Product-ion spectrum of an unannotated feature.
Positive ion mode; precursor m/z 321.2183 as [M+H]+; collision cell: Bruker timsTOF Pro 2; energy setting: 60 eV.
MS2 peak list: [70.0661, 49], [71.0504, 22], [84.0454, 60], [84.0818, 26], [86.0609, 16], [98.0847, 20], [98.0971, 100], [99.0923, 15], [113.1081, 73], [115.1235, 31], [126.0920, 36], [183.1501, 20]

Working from [M+H]+: M = 321.2183 - 1.0073 = 320.2110 Da.
A 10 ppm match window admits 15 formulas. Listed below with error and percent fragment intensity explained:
C15H29FN2O4 -0.4 ppm, 95%
C11H28N8OS +1.1 ppm, 95%
C18H28N2O3 +3.2 ppm, 95%
C13H29ClN6O +5.9 ppm, 95%
Result: C18H28N2O3 (+3.2 ppm, RDBE 6). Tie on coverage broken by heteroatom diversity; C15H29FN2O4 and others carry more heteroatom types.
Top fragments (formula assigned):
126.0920 C7H12NO+, loss of C11H17NO2
115.1235 C6H15N2+, loss of C12H14O3
113.1081 C6H13N2+, loss of C12H16O3
98.0971 C6H12N+, loss of C12H17NO3
84.0818 C5H10N+, loss of C13H19NO3
84.0454 C4H6NO+, loss of C14H23NO2
70.0661 C4H8N+, loss of C14H21NO3
Product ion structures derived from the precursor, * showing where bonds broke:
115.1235 *N1CC(C)NC(C)C1
113.1081 *N1CC(C)NC(C)C1
98.0971 *CC(C)NC(C)C*
70.0661 *C(C)NC(*)C
So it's CCOc1ccccc1OCCCC(=O)N1CC(C)NC(C)C1, which fits C18H28N2O3.
